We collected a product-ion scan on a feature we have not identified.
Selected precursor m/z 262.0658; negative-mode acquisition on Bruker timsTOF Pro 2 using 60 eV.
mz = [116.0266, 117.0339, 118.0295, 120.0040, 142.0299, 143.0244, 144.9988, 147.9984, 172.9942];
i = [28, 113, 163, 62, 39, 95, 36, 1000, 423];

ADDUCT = [M-H]-
NEUTRAL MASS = 263.0728
PRECURSOR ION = C12H12N3O2S-
FRAGMENTS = 172.9942 C9H3NOS-, 144.9988 C8H3NS-, 118.0295 C7H4NO-
FORMULA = C12H13N3O2S
RDBE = 8
GROUPS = amide; phenol; primary amine; benzene ring; thiazole
SMILES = NCCc1nc(-c2ccc(O)c(C(N)=O)c2)cs1
